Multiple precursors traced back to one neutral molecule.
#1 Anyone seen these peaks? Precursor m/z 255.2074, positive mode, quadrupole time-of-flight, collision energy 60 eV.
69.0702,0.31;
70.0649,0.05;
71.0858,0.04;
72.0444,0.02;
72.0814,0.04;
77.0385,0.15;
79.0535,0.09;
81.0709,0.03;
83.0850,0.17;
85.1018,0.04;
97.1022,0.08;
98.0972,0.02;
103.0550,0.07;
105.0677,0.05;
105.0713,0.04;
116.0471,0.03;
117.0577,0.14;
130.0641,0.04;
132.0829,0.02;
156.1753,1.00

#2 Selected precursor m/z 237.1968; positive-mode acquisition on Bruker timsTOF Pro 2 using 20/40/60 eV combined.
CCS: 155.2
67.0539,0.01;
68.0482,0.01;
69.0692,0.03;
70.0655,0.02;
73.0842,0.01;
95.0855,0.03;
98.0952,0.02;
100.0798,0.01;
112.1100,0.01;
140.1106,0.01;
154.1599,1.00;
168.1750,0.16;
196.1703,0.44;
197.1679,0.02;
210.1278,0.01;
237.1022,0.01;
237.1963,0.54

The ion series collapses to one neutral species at 254.2001 from 255.2074 as [M+H]+, 254.2001 from 237.1968 as [M+H-H2O]+.
- Which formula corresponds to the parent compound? C14H26N2O2
- Assign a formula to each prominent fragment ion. from the [M+H]+ precursor, 156.1753 C10H22N+; 97.1022 C7H13+; 83.0850 C6H11+; 70.0649 C4H8N+; 69.0702 C5H9+
- Putative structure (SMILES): CCC1(CC)CCCN(C(=O)CNC(C)=O)CC1
- Which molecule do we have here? N-[2-(4,4-diethylazepan-1-yl)-2-oxoethyl]acetamide
